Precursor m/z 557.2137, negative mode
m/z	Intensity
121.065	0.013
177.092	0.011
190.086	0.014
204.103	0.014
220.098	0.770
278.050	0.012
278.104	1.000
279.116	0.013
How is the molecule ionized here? [2M-H]-. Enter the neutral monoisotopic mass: 279.1107. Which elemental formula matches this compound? C14H17NO5. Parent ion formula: C28H33N2O10-. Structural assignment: Cc1cc(OCC(=O)O)ccc1NC(=O)C1CCCO1. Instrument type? Bruker timsTOF Pro 2. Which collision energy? stepped 20/40/60 eV. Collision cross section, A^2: 220.7.
